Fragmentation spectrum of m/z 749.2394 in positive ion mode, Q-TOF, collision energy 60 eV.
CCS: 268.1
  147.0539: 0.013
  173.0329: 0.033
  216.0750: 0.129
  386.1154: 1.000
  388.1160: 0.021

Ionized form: [2M+Na]+
Mass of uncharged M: 363.1253
Molecular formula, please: C17H21N3O4S
Assign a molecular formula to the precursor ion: C34H42N6NaO8S2+
Give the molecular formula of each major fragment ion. 216.0750 C9H11N3NaO2+, 173.0329 C7H6N2NaO2+
Tentative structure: Cc1ccc(NC(=O)CN(C)S(=O)(=O)c2ccc(C)c(C)c2)c(O)n1
